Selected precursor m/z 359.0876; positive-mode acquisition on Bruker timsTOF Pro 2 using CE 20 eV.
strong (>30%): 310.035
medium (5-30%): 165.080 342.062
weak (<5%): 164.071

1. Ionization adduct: [M+NH4]+
2. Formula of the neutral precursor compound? C15H13F2NO4S
3. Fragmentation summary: 342.062 C15H14F2NO4S+, 310.035 C14H10F2NO3S+
4. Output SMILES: COC(=O)c1ccc(C)c(NS(=O)(=O)c2ccc(F)cc2F)c1
